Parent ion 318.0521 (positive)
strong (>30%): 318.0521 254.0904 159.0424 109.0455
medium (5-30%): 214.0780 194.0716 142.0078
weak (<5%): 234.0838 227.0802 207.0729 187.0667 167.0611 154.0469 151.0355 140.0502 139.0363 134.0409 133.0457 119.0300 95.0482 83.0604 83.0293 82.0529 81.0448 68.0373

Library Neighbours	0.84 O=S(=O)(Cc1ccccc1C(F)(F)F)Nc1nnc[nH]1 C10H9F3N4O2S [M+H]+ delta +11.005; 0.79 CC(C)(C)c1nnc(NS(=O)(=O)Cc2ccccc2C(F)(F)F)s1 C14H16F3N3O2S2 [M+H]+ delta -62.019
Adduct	[M+H]+
Formula	C12H10F3N3O2S
Precursor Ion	C12H11F3N3O2S+
Fragments	159.0424 C8H6F3+, 81.0448 C4H5N2+
Smiles	O=S(=O)(Cc1ccccc1C(F)(F)F)Nc1cnccn1
Instrument	Bruker timsTOF Pro 2
Collision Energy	stepped 20/40/60 eV
Ccs	162.4
